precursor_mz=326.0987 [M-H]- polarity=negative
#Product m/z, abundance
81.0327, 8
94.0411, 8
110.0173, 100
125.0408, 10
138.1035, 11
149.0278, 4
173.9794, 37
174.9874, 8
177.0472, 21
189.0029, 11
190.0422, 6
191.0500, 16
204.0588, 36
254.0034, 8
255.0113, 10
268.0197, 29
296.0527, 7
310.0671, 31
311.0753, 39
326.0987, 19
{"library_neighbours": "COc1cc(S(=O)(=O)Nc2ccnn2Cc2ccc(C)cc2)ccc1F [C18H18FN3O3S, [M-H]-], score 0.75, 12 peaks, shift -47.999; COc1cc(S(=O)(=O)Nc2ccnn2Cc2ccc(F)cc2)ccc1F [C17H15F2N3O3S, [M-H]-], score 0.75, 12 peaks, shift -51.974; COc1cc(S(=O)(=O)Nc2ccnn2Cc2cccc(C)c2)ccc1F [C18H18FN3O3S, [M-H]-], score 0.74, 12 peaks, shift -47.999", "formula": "C14H18FN3O3S", "neutral_losses": "CH3 (a methyl radical) to 311.0753", "name": "4-fluoro-3-methoxy-N-[1-(2-methylpropyl)-1H-pyrazol-5-yl]benzene-1-sulfonamide", "smiles": "COc1cc(S(=O)(=O)Nc2ccnn2CC(C)C)ccc1F", "instrument": "Bruker timsTOF Pro 2", "collision_energy": "40 eV", "ccs": "171.1"}
